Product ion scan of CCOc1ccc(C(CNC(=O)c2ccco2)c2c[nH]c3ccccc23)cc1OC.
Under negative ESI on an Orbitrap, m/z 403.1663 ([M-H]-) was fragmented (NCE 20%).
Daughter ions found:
peak 403.1640 I=100 C24H23N2O4- / peak 110.0238 I=57 C5H4NO2- / peak 250.0854 I=30 C16H12NO2- / peak 41.9979 I=11 CNO- / peak 251.0933 I=3 C16H13NO2-
